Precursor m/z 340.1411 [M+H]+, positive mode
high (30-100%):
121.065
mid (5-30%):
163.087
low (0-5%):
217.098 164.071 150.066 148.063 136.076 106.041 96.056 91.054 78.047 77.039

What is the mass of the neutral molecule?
339.1331
What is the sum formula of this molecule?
C17H17N5O3
Which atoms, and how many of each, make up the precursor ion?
C17H18N5O3+
Fragment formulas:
163.087 C9H11N2O+, 121.065 C8H9O+, 96.056 C4H6N3+, 91.054 C7H7+, 77.039 C6H5+
Structural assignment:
COc1ccc(Cc2noc(C3CC(=O)N(c4cn[nH]c4)C3)n2)cc1
Instrument:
Bruker timsTOF Pro 2
Which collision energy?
40 eV
Collision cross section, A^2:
172.8
